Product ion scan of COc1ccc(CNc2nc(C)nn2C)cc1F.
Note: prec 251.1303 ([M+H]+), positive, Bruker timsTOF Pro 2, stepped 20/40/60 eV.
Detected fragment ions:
strong (>30%): 139.0566 [C8H8FO+]
medium (5-30%): 77.0399 96.0381 [C6H5F+] 105.0347 [C7H5O+] 251.1309 [C12H16FN4O+]
weak (<5%): 109.0456 [C7H6F+] 124.0328
CCS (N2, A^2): 155.0
